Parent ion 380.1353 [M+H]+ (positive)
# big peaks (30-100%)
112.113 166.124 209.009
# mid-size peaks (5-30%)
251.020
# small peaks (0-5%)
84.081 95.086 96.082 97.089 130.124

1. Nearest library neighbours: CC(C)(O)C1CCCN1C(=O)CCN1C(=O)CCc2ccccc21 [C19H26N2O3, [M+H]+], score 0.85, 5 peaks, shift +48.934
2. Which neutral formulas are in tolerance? C16H21ClF3N3O2 (+1.5 ppm), C17H22FN5S2 (-5.4 ppm), C9H18ClF4N9O (+5.6 ppm), C17H27Cl2NO4 (-9.7 ppm); 112 CHNOPSFCl formulas within 10 ppm
3. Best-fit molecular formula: C16H21ClF3N3O2
4. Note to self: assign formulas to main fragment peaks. 251.020 C9H7ClF3N2O+; 209.009 C7H5ClF3N2+; 112.113 C7H14N+
5. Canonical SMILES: CC(C)(O)C1CCCN1C(=O)CCNc1ncc(C(F)(F)F)cc1Cl
6. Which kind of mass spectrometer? Bruker timsTOF Pro 2
7. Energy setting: 40 eV
8. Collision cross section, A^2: 185.2
